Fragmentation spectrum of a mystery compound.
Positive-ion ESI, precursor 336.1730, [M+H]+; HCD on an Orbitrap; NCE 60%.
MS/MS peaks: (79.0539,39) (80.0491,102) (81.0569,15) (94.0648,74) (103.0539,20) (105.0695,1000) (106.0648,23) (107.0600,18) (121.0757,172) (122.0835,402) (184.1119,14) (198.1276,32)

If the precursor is [M+H]+, then M = 336.1730 - 1.0073 = 335.1657 Da.
formula_candidates=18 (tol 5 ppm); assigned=C17H25N3O2S; error=-3.1 ppm; rdbe=7
Fragment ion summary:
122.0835 C7H10N2+, loss of C10H16NO2S
121.0757 C7H9N2+, loss of C10H17NO2S
105.0695 C8H9+, loss of C9H17N3O2S
94.0648 C6H8N+, loss of C11H18N2O2S
80.0491 C5H6N+, loss of C12H20N2O2S
79.0539 C6H7+, loss of C11H19N3O2S
Pieces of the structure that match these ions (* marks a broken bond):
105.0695 *Cc1cccc(C)c1
94.0648 *C(*)c1cccn1C
80.0491 *c1cccn1C
79.0539 *c1cccc(*)c1
With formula C17H25N3O2S, the structure that explains the spectrum is c1cc(C(CNS(=O)(=O)Cc2cccc(C)c2)N(C)C)n(C)c1.
